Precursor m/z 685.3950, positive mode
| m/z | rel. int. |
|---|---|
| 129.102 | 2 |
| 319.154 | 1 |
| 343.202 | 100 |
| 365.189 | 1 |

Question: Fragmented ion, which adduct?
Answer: [2M+H]+
Question: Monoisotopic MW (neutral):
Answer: 342.1943
Question: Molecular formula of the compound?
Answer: C20H26N2O3
Question: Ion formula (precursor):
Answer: C40H53N4O6+
Question: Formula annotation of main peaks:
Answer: 343.202 C20H27N2O3+
Question: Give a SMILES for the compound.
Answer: Cc1cc2c(cc1C)C1(CCO2)CC1C(=O)N1CCCN(C)C(=O)C1
Question: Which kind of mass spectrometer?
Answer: Bruker timsTOF Pro 2
Question: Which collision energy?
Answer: 20 eV
Question: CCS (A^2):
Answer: 262.2
